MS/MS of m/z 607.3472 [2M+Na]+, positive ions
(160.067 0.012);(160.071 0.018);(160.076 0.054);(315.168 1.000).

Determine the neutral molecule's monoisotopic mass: 292.1787
Formula: C16H24N2O3
What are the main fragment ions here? 315.168 C16H24N2NaO3+; 160.076 C10H10NO+
Structure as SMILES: COC1CCCCC1NC(=O)NC(CO)c1ccccc1
What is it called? 1-(2-hydroxy-1-phenylethyl)-3-(2-methoxycyclohexyl)urea
MS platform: Bruker timsTOF Pro 2
Which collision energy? 60 eV
Collision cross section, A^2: 248.4
